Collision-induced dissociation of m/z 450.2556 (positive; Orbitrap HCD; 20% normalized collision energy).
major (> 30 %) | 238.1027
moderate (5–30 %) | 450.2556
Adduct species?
[M+H]+
How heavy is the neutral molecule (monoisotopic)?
449.2479
Formula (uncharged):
C27H32FN3O2
Fragment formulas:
238.1027 C16H13FN+
Moieties:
amide, tertiary amine, benzene ring, indole, piperidine, aryl fluoride
SMILES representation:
O=C(NCC1CCCO1)C1CCN(Cc2cc3ccccc3n2Cc2ccc(F)cc2)CC1
What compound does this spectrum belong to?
1-({1-[(4-FLUOROPHENYL)METHYL]-1H-INDOL-2-YL}METHYL)-N-[(OXOLAN-2-YL)METHYL]PIPERIDINE-4-CARBOXAMIDE
